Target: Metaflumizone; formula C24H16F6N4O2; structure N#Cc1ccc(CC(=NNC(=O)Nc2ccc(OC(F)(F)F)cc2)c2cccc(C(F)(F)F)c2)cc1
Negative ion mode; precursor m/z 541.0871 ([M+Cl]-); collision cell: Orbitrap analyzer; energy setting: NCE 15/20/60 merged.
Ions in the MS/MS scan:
102.0349; 107 C7H4N-
116.0380; 118 C7H4N2-
116.0504; 22 C8H6N-
117.0458; 161 C7H5N2-
141.0458; 54 C9H5N2-
199.0485; 24 C9H6F3N2-
214.0659; 27
274.0842; 31
285.0636; 126 C16H8F3N2-
302.0900; 999 C16H11F3N3-
328.0692; 85
505.1088; 461 C24H15F6N4O2-
